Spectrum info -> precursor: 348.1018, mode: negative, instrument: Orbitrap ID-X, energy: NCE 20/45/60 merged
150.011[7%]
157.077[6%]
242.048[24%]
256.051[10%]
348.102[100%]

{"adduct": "[M-H]-", "neutral_mass": "349.1094", "formula": "C19H16ClN5", "groups": "benzene ring, pyridine, pyrazole, pyrimidine, aryl chloride", "smiles": "Cc1cc(NCc2cccnc2)n2ncc(-c3ccc(Cl)cc3)c2n1", "name": "3-(4-chlorophenyl)-5-methyl-N-(pyridin-3-ylmethyl)pyrazolo[1,5-a]pyrimidin-7-amine"}
